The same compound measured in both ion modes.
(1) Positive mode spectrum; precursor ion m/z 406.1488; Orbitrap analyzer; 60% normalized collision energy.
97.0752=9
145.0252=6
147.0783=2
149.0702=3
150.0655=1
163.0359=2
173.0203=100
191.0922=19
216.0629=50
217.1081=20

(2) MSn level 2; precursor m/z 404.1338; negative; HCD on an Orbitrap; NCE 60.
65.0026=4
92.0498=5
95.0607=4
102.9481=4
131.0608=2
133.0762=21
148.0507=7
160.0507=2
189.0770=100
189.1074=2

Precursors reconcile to 405.1415 from 406.1488 as [M+H]+, 405.1411 from 404.1338 as [M-H]-.
What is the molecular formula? C19H18F3N5O2
What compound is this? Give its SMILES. Cc1cc(C)n(-c2ccc(=O)n(CCNC(=O)c3cccc(C(F)(F)F)c3)n2)n1
